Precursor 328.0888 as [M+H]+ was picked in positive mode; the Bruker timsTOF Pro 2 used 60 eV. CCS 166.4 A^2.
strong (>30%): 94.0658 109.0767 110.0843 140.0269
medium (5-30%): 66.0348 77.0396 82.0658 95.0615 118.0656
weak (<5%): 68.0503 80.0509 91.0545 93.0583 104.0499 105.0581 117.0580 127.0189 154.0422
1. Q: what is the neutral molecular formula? C14H18ClN3O2S
2. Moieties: aniline nitrogen; sulfonamide; benzene ring; pyrazole; aryl chloride
3. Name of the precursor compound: N-(2-chlorophenyl)-N-ethyl-1,3,5-trimethyl-1H-pyrazole-4-sulfonamide
4. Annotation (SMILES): CCN(c1ccccc1Cl)S(=O)(=O)c1c(C)nn(C)c1C
